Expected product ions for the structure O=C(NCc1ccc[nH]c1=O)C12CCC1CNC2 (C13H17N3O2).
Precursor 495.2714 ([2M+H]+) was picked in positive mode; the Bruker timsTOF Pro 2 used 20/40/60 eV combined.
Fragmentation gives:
M/Z                 Relative intensity  assignment
-----------------------------------------------------------
96.0817             7                   C6H10N+
108.0450            11                  C6H6NO+
125.0714            4                   C6H9N2O+
141.1036            3                   C7H13N2O+
230.1283            7                   C13H16N3O+
248.1399            100                 C13H18N3O2+
Collision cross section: 219.3
